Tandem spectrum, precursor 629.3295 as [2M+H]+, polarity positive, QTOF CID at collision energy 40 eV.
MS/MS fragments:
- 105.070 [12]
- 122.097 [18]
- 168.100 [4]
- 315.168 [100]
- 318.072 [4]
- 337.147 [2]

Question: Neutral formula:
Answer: C16H21F3N2O
Question: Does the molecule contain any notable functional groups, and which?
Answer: urea, benzene ring, trifluoromethyl
Question: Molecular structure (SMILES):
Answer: O=C(NCCc1ccccc1)NC1CCCC(C(F)(F)F)C1
